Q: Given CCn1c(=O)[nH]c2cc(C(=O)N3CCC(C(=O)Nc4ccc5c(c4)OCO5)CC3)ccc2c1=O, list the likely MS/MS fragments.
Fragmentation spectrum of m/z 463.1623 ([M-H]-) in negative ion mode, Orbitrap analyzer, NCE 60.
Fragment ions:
| m/z | INTENSITY |
| --- | --- |
| 189.0662 | 1.00 |
| 161.0350 | 0.33 |
| 134.0242 | 0.12 |
| 41.9981 | 0.12 |
| 298.1194 | 0.09 |
| 244.0721 | 0.08 |
| 136.0398 | 0.07 |
| 108.0450 | 0.06 |
| 326.1143 | 0.05 |
| 214.0614 | 0.05 |
| 232.0722 | 0.04 |
| 107.0372 | 0.03 |
| 118.0294 | 0.03 |
| 188.0584 | 0.03 |
| 300.1350 | 0.02 |
| 204.0407 | 0.02 |
| 298.0826 | 0.02 |
